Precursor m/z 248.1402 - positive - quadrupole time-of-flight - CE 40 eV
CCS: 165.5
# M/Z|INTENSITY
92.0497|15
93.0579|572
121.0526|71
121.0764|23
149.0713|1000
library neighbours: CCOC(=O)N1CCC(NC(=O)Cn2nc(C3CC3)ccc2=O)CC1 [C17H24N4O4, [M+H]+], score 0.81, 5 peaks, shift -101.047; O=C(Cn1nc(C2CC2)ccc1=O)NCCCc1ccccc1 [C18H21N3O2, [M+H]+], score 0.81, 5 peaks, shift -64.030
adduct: [M+H]+
neutral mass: 247.1321
candidate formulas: C11H22NO3P (-3.3 ppm), C13H17N3O2 (+3.4 ppm), C12H22ClNO2 (-4.0 ppm), C8H17F4N3O (+8.7 ppm); 6 CHNOPSFCl formulas within 10 ppm
formula: C13H17N3O2
groups: amide, pyridine, pyrrolidine
smiles: c1(C(=O)NCC(=O)N2CCCC2)ccnc(C)c1
